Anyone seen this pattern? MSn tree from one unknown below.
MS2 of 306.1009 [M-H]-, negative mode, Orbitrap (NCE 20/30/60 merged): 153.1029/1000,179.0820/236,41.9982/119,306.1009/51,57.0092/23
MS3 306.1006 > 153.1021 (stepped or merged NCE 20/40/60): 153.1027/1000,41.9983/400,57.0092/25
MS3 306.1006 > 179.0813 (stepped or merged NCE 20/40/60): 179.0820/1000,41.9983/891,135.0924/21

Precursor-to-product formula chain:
C15H17ClN3O2- -(C6H6ClN)-> C9H11N2O2-
Formula: C15H18ClN3O2
Smiles: O=C(NNC(=O)C1C2CCCCC21)Nc1ccc(Cl)cc1
